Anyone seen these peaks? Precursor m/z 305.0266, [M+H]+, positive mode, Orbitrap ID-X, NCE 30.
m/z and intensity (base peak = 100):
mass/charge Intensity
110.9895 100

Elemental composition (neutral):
C13H9ClN4OS
Which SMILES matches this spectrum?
n1c(-c2ccc(Cl)cc2)nn(C(=O)c2cccs2)c1N
